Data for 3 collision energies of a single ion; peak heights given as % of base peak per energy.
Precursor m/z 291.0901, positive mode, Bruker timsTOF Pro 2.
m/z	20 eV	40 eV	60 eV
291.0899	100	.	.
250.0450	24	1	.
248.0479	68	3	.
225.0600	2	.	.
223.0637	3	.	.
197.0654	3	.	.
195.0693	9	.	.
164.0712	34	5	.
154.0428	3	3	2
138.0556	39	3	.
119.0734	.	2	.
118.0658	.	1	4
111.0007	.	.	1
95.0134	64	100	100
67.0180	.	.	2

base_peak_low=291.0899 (C15H16ClN2O2+); base_peak_high=95.0134 (C5H3O2+)
1. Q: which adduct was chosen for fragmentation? [M+H]+
2. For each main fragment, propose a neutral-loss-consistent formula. 248.0479 C13H11ClNO2+; 164.0712 C9H10NO2+; 138.0556 C7H8NO2+; 95.0134 C5H3O2+
3. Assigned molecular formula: C15H15ClN2O2
4. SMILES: C1CN(C(=O)c2ccco2)CCN1c1cccc(Cl)c1
